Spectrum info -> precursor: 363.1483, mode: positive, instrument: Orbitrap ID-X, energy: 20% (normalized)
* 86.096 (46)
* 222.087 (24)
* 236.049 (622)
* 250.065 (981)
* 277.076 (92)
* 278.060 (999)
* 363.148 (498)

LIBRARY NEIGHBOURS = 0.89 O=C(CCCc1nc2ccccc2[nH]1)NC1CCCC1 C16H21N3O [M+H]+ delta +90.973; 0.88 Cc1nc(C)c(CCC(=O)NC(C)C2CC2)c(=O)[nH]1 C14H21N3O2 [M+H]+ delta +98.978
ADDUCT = [M+H]+
FORMULA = C17H22N4O3S
PRECURSOR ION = C17H23N4O3S+
FRAGMENTS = 278.060 C12H12N3O3S+; 277.076 C12H13N4O2S+; 250.065 C11H12N3O2S+; 236.049 C10H10N3O2S+; 86.096 C5H12N+
SMILES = Cc1cnc2c(c1SCC(=O)NC1CCCC1)c(=O)n(C)c(=O)n2C
